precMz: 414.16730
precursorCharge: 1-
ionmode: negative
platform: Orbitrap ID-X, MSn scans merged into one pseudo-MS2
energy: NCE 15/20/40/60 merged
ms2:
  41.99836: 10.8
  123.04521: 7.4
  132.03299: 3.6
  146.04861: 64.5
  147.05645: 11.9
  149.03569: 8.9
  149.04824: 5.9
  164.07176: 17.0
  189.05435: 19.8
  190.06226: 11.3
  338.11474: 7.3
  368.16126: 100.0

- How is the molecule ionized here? [M+HCOO]-
- Candidate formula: C20H23N3O4
- Which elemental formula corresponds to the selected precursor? C21H24N3O6-
- SMILES: COc1cc(C)c(C(C)NC(=O)c2ccc3[nH]c(=O)n(C)c3c2)cc1OC
